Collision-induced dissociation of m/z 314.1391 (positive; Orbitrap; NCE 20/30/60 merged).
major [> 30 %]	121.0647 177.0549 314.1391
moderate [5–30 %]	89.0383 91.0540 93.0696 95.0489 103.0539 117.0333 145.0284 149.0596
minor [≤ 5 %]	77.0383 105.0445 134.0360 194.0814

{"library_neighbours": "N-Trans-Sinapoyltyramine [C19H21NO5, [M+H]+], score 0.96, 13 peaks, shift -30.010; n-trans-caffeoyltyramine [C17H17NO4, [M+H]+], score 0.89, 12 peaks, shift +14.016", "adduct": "[M+H]+", "formula": "C18H19NO4", "rdbe": "10", "smiles": "COc1cc(C=CC(=O)NCCc2ccc(O)cc2)ccc1O", "name": "N-trans-Feruloyltyramine"}
